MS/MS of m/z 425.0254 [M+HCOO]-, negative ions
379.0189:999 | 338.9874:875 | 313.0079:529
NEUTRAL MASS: 380.0273
FORMULA: C18H13BrN4O
NEUTRAL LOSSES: CH2O2 (formic acid from the adduct) to 379.0189
RDBE: 14
SMILES: CC#CC(=O)Nc1ccc2ncnc(Nc3cccc(Br)c3)c2c1
INSTRUMENT: Orbitrap ID-X
COLLISION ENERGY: 30% (normalized)
